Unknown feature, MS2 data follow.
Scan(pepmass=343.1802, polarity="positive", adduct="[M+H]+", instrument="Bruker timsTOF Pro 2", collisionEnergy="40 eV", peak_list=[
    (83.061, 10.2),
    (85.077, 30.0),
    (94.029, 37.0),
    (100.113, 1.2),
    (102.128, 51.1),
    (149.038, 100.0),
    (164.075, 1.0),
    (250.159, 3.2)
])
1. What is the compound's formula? C15H26N4O3S
2. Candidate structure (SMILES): CCCN(CCC)S(=O)(=O)N1CCN(C(=O)c2ccc[nH]2)CC1
